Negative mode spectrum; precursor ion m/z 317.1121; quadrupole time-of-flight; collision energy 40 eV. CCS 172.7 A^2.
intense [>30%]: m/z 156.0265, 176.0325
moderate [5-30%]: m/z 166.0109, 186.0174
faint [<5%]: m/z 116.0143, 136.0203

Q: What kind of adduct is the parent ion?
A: [M-H]-
Q: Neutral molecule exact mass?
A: 318.1191
Q: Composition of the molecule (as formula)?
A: C14H17F3N2O3
Q: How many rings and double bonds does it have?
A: 6
Q: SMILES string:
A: CC(C)(C)C(=O)NCC(=O)Nc1cc(C(F)(F)F)ccc1O
Q: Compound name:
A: N-({[2-hydroxy-5-(trifluoromethyl)phenyl]carbamoyl}methyl)-2,2-dimethylpropanamide
